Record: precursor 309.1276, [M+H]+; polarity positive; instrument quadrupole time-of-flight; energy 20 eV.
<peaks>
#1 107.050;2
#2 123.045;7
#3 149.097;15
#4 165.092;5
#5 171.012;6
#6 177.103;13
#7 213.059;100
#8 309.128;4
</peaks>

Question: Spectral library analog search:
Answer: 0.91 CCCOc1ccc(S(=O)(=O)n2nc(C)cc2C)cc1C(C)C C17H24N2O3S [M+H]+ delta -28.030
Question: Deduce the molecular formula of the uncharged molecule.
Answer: C15H20N2O3S
Question: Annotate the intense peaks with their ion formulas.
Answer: 213.059 C10H13O3S+; 171.012 C7H7O3S+; 149.097 C10H13O+
Question: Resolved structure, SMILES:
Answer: n1(S(=O)(=O)c2ccc(OCCC)c(C)c2)nc(C)cc1C
Question: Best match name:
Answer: 3,5-dimethyl-1-(3-methyl-4-propoxybenzenesulfonyl)-1H-pyrazole
